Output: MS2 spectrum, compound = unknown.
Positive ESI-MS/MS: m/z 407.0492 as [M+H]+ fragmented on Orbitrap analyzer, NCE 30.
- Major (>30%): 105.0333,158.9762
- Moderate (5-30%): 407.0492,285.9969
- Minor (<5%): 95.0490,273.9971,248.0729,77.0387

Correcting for [M+H]+, the parent compound comes out at 407.0492 - 1.0073 = 406.0419 Da.
Elemental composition C18H16Cl2N4OS (-0.7 ppm, RDBE 12), picked from 136 formulas within 5 ppm.
Main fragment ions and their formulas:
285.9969 C11H10Cl2N3S+, loss of C7H7NO
158.9762 C7H5Cl2+, loss of C11H12N4OS
105.0333 C7H5O+, loss of C11H12Cl2N4S; benzoyl
Parts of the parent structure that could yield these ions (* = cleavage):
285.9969 *Cc1nnc(SCc2ccc(Cl)c(Cl)c2)n1C
158.9762 *Cc1ccc(Cl)c(Cl)c1
105.0333 *C(=O)c1ccccc1
On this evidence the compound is N-({5-[(3,4-dichlorobenzyl)sulfanyl]-4-methyl-4H-1,2,4-triazol-3-yl}methyl)benzamide (C18H16Cl2N4OS), SMILES Cn1c(CNC(=O)c2ccccc2)nnc1SCc1ccc(Cl)c(Cl)c1.
